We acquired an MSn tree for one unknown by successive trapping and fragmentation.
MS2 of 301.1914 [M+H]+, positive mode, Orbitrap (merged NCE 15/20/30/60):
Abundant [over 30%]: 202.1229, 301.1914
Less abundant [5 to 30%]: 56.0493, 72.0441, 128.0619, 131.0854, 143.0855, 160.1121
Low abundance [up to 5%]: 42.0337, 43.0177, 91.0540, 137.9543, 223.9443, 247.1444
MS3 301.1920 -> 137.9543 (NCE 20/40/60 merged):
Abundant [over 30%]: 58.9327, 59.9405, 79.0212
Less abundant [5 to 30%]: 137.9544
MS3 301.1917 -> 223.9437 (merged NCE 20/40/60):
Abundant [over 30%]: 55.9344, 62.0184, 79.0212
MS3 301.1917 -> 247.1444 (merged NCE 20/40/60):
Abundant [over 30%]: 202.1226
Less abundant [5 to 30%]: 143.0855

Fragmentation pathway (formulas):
C18H25N2O2+ -(C4H6)-> C14H19N2O2+
Formula	C18H24N2O2
Smiles	CC(=O)N1CCC(C(=O)NC2CCC2)(c2ccccc2)CC1
